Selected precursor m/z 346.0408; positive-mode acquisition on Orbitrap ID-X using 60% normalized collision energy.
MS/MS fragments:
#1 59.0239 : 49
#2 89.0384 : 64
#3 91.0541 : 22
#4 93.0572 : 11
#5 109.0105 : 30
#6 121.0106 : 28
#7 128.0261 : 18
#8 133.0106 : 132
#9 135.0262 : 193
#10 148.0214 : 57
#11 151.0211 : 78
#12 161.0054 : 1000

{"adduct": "[M+H]+", "fragments": "161.0054 C9H5OS+, 148.0214 C8H6NS+, 135.0262 C8H7S+, 133.0106 C8H5S+, 59.0239 CH3N2O+", "formula": "C16H12ClN3O2S", "rdbe": "12", "groups": "amide; urea; benzene ring; thiophene; aryl chloride", "smiles": "O=C(NNC(=O)c1csc2ccccc12)Nc1cccc(Cl)c1"}
